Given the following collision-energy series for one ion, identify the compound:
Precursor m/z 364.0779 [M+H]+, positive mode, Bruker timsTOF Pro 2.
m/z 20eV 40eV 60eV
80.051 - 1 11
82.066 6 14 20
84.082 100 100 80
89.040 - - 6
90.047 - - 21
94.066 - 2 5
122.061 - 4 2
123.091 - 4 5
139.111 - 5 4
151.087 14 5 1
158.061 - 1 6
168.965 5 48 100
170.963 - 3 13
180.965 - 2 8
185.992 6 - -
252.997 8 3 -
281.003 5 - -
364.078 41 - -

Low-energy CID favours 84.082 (C5H10N+), whereas high-energy CID favours 168.965 (C7H6Br+).
- Determine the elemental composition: C15H18BrN5O
- Deduced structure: O=C(NCc1ccccc1Br)c1cn(C2CCNCC2)nn1
